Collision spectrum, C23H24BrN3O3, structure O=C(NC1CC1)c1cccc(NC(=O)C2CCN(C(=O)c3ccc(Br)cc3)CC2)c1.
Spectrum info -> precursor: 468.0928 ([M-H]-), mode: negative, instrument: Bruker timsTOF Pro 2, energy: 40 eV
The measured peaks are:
> 78.919,84 "Br-"
> 93.034,50 "C6H5O-"
> 154.951,27 "C6H4Br-"
> 175.088,999 "C10H11N2O-"
> 197.955,354 "C7H5BrNO-"
> 197.961,55
> 201.064,128
> 206.062,32
> 269.125,61
> 269.134,32
> 291.998,207 "C13H11BrNO2-"
> 468.094,259 "C23H23BrN3O3-"
Collision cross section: 220.2
